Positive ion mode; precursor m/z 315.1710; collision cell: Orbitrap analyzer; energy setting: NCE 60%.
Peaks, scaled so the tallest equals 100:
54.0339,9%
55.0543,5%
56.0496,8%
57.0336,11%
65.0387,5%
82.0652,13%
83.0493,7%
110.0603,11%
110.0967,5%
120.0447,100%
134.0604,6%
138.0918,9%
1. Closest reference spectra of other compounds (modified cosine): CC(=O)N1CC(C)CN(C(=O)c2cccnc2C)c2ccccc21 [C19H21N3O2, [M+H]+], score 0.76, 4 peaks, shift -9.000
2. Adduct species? [M+H]+
3. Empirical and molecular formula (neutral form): C18H22N2O3
4. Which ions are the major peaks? 120.0447 C7H6NO+, 110.0603 C6H8NO+, 82.0652 C5H8N+
5. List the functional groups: amide; benzene ring
6. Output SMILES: CCc1noc(CC)c1CC(=O)N1c2ccccc2OCC1C
